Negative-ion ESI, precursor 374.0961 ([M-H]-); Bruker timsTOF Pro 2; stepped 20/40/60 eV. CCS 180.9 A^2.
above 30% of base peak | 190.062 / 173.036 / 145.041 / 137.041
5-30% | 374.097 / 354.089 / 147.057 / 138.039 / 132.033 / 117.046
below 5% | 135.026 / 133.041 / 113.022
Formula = C18H15F2N3O4
Smiles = O=C(O)CC(NC(=O)Cn1c(=O)[nH]c2ccccc21)c1ccc(F)cc1F
Name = 3-(2,4-difluorophenyl)-3-[2-(2-oxo-2,3-dihydro-1H-1,3-benzodiazol-1-yl)acetamido]propanoic acid
